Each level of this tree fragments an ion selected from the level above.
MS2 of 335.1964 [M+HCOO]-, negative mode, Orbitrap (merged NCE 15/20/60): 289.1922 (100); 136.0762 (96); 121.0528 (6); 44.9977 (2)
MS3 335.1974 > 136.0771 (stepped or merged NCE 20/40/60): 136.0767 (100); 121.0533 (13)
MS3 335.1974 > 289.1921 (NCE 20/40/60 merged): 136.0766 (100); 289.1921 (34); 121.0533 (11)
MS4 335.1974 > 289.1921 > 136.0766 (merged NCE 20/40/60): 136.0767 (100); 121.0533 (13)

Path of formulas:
C18H27N2O4- -(C10H17NO3)-> C8H10NO-
C18H27N2O4- -(CH2O2)-> C17H25N2O2- -(C9H15NO)-> C8H10NO-
formula	C17H26N2O2
smiles	CCc1ccc(O)c(NC(=O)CC(C)C2CCCNC2)c1
